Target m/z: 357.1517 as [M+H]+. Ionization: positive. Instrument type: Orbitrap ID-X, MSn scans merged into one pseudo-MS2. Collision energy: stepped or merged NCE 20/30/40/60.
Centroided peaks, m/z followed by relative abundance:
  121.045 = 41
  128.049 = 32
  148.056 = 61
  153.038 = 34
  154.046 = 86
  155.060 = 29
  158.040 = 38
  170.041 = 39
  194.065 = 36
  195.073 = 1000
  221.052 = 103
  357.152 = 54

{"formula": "C19H18F2N4O", "fragments": "221.052 C11H7F2N2O+, 195.073 C10H9F2N2+, 158.040 C10H5FN+", "class": "Quinolines and derivatives / Haloquinolines", "smiles": "c12nc(C)cc(NC(=O)Nc3ccc(N(C)C)cc3)c1cc(F)cc2F"}
